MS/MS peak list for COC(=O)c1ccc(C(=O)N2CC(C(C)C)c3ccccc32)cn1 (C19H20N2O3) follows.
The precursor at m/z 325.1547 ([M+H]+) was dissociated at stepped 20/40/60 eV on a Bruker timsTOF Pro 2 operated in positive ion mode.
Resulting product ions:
131.073 14
132.045 58 C8H6NO+
146.061 15 C9H8NO+
146.097 49 C10H12N+
160.112 15 C11H14N+
179.061 13 C12H7N2+
188.107 51 C12H14NO+
209.071 12 C13H9N2O+
221.071 13 C14H9N2O+
265.134 57 C17H17N2O+
293.129 19 C18H17N2O2+
325.155 100 C19H21N2O3+
